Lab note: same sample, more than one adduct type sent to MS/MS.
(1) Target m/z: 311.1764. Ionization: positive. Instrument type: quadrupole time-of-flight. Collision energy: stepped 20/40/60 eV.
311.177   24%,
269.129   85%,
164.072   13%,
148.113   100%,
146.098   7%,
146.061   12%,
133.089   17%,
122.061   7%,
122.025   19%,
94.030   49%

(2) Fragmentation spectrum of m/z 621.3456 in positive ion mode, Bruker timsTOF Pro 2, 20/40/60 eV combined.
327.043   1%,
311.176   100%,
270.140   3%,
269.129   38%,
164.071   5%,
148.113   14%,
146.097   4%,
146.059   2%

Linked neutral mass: 310.1691 from 311.1764 as [M+H]+, 310.1692 from 621.3456 as [2M+H]+
{"formula": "C19H22N2O2", "fragments": "from the [2M+H]+ precursor, 311.176 C19H23N2O2+, 269.129 C16H17N2O2+, 164.071 C9H10NO2+, 148.113 C10H14N+, 146.097 C10H12N+", "smiles": "Cc1cc2c(cc1C)N(C(=O)c1ncccc1OC(C)C)CC2", "name": "5,6-dimethyl-1-[3-(propan-2-yloxy)pyridine-2-carbonyl]-2,3-dihydro-1H-indole"}
